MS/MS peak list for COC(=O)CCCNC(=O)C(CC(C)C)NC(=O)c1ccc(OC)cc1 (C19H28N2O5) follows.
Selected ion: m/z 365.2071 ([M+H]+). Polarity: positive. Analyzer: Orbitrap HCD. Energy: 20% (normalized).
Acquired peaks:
data = [
    (101.059,20),
    (118.086,100),
    (135.044,69),
    (220.133,73),
    (248.128,78)
]
